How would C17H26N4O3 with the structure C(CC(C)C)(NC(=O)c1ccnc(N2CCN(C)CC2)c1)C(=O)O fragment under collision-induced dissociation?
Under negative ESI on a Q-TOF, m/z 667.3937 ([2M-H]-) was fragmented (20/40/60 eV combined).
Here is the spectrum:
strong (>30%): 333.194
medium (5-30%): 176.120 289.205
Collision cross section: 260.1
